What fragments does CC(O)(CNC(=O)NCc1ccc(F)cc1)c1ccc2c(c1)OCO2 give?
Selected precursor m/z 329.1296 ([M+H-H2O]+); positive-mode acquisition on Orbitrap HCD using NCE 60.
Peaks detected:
56.0492 267
103.0539 999
109.0445 686
120.0804 458
131.0488 942
148.0754 311
163.0626 143
178.0862 496
